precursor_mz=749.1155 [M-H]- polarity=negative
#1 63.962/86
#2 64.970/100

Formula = C33H31Cl2F3N6O3S2
Precursor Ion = C33H30Cl2F3N6O3S2-
Fragments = 64.970 HO2S-; 63.962 O2S-
Smiles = O=C(NN1CCCCC1)c1nn(-c2ccc(Cl)cc2Cl)c(-c2ccc(C#Cc3ccc(C(F)(F)F)cc3)s2)c1CNS(=O)(=O)N1CCCC1
Name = CB1-IN-1
Instrument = Orbitrap ID-X
Collision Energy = NCE 60
